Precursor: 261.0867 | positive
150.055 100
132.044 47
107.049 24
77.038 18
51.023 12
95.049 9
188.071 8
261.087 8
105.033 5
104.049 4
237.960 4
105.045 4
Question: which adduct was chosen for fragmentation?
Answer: [M+H]+
Question: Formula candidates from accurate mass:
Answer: C13H12N2O4 (-1.1 ppm), C10H16ClF3O2 (+1.3 ppm), C13H18ClFS (-2.9 ppm), C6H18ClN4O3P (-4.2 ppm); 12 CHNOPSFCl formulas within 5 ppm
Question: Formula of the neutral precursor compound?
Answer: C13H12N2O4
Question: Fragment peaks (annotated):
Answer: 150.055 C8H8NO2+; 132.044 C8H6NO+; 107.049 C7H7O+; 77.038 C6H5+; 51.023 C4H3+
Question: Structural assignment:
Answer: O=C1CCC(N2Cc3ccc(O)cc3C2=O)C(=O)N1
Question: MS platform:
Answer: Orbitrap ID-X, MSn scans merged into one pseudo-MS2
Question: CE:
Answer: NCE 15/20/40/60 merged
